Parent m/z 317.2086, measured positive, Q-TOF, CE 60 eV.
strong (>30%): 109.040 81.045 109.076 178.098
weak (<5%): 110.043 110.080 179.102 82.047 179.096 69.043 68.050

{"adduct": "[M+H]+", "precursor_ion": "C16H25N6O+", "formula": "C16H24N6O", "smiles": "CCn1ccnc1CN1CCCN(C(=O)c2ccnn2C)CC1"}
